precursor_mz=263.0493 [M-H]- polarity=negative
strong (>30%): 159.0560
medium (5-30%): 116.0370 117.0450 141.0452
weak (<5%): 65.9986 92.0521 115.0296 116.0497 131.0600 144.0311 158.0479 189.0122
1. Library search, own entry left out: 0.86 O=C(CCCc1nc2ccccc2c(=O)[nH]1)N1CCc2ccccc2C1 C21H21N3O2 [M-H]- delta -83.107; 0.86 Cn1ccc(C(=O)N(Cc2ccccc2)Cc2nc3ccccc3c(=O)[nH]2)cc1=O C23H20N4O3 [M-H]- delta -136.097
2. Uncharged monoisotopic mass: 264.0569
3. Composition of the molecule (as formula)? C12H12N2O3S
4. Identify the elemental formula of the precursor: C12H11N2O3S-
5. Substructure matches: carboxylic acid; thioether; benzene ring; pyrimidine
6. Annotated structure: CC(SCc1nc2ccccc2c(=O)[nH]1)C(=O)O
7. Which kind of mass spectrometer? Bruker timsTOF Pro 2
8. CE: 60 eV
9. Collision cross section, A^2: 227.2
